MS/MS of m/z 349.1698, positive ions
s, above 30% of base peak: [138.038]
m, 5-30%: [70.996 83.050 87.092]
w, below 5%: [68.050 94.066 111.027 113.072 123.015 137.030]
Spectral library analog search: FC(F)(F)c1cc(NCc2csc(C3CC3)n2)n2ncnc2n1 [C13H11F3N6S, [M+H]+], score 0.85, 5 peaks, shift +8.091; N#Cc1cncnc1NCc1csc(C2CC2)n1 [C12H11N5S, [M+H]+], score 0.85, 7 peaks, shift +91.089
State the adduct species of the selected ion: [M+H]+
From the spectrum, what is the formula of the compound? C17H24N4O2S
For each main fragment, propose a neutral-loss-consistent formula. 138.038 C7H8NS+, 87.092 C4H11N2+, 83.050 C5H7O+
Sum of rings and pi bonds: 8
2D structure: CC1CC1C(=O)N1CCN(C(=O)NCc2csc(C3CC3)n2)CC1
Compound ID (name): N-[(2-cyclopropyl-1,3-thiazol-4-yl)methyl]-4-(2-methylcyclopropanecarbonyl)piperazine-1-carboxamide
Which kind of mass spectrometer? Bruker timsTOF Pro 2
Collision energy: 60 eV
CCS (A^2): 178.3
